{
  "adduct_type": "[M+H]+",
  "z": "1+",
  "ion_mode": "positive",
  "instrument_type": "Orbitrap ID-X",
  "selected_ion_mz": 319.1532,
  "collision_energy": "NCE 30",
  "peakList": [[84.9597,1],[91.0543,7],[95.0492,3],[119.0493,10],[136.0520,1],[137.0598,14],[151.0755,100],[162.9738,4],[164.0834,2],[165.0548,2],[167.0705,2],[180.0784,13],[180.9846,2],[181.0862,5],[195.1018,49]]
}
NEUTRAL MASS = 318.1467
FORMULA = C18H22O5
FRAGMENTS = 195.1018 C11H15O3+; 180.0784 C10H12O3+; 151.0755 C9H11O2+; 137.0598 C8H9O2+; 119.0493 C8H7O+
CLASS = Phenylpropanoids and polyketides > Stilbenes
NP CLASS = Shikimates and Phenylpropanoids; Stilbenoids
NAME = Erianin
SMILES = COc1ccc(CCc2cc(OC)c(OC)c(OC)c2)cc1O
MAIN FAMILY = Orchidaceae
